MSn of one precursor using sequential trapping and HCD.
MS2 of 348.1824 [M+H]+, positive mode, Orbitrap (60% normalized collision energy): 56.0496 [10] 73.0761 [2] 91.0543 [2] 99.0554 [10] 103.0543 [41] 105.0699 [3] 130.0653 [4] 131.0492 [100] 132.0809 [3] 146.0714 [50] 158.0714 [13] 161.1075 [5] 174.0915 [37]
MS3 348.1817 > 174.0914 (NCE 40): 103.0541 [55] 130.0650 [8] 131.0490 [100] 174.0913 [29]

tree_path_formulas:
C20H22N5O+ -(C9H10N4)-> C11H12NO+
{"formula": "C20H21N5O", "smiles": "O=C1CC(c2ccccc2)N(Cc2ncnn2-c2ccccc2)CCN1"}
